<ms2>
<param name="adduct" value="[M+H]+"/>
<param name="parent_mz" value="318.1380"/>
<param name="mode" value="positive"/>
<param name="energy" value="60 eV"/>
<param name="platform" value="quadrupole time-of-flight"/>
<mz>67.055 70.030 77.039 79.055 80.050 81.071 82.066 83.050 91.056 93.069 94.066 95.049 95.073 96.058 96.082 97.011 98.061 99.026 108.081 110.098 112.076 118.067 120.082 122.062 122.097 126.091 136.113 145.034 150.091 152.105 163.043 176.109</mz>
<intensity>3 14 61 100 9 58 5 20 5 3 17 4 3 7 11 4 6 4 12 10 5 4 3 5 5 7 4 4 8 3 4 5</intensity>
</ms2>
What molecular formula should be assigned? C14H23NO5S. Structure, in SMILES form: CCC1(C(=O)N2CCOC3(CCS(=O)(=O)CC3)C2)COC1.
